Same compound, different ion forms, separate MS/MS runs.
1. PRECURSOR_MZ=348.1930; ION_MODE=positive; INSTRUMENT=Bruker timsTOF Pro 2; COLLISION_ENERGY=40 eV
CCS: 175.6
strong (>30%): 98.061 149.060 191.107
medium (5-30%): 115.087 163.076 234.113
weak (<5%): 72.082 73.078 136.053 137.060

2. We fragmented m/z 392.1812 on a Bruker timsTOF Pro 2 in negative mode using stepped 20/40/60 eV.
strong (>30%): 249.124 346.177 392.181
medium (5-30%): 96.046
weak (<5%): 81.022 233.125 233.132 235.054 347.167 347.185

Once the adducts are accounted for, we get 347.1857 from 348.1930 as [M+H]+; 347.1830 from 392.1812 as [M+HCOO]-.
What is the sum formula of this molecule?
C18H25N3O4
Can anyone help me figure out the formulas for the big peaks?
from the [M+H]+ precursor, 191.107 C12H15O2+; 163.076 C10H11O2+; 149.060 C9H9O2+; 115.087 C5H11N2O+; 98.061 C5H8NO+
Elucidated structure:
CN1CC(NC(=O)NCC(C)(C)c2ccc3c(c2)OCCO3)CC1=O
What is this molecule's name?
1-[2-(2,3-dihydro-1,4-benzodioxin-6-yl)-2-methylpropyl]-3-[(3S)-1-methyl-5-oxopyrrolidin-3-yl]urea
